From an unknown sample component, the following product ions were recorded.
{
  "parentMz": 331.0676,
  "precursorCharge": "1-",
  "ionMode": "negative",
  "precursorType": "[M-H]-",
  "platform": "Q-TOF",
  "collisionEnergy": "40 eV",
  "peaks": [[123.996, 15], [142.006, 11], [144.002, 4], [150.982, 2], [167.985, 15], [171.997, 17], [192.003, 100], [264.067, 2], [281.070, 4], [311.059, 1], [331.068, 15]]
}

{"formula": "C14H15ClF2N2O3", "name": "N-[4-chloro-3-(difluoromethoxy)phenyl]-2-(2-oxopiperidin-1-yl)acetamide", "smiles": "C1(=O)CCCCN1CC(=O)Nc1ccc(Cl)c(OC(F)F)c1"}
